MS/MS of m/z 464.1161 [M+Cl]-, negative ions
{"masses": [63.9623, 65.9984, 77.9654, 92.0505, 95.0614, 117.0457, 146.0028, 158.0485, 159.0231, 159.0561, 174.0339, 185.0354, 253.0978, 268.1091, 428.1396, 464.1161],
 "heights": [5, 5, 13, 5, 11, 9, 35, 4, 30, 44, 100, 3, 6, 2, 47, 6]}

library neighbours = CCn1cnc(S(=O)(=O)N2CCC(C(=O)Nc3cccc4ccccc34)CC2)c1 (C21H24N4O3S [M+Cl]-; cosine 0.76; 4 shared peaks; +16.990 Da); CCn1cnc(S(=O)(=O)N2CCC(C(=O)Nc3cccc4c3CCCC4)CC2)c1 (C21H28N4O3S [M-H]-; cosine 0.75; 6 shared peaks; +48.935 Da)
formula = C20H23N5O4S
neutral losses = ClH (hydrogen chloride) to 428.1396
smiles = CCn1cnc(S(=O)(=O)N2CCC(C(=O)Nc3cccc(-c4ccno4)c3)CC2)c1
name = 1-[(1-ETHYL-1H-IMIDAZOL-4-YL)SULFONYL]-N-[3-(1,2-OXAZOL-5-YL)PHENYL]PIPERIDINE-4-CARBOXAMIDE
instrument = Orbitrap ID-X, MSn scans merged into one pseudo-MS2
collision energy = stepped or merged NCE 20/30/40/60
